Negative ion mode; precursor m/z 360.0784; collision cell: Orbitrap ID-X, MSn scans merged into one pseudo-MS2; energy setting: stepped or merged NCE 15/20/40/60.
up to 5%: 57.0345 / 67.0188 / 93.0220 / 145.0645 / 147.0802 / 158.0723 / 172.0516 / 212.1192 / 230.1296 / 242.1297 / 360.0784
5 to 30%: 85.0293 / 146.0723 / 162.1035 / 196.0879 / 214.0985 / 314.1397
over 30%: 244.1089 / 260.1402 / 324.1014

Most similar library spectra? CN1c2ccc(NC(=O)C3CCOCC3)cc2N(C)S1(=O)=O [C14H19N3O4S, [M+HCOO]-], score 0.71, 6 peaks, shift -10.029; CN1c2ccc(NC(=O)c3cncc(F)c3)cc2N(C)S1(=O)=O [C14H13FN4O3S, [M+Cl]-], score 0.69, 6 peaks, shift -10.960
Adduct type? [M+Cl]-
State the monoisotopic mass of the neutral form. 325.1096
Determine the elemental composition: C14H19N3O4S
Formula, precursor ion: C14H19ClN3O4S-
What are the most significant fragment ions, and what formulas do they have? 324.1014 C14H18N3O4S-; 260.1402 C14H18N3O2-; 244.1089 C13H14N3O2-
SMILES: Cc1cc2c(cc1NC(=O)C1CCOC1)N(C)S(=O)(=O)N2C
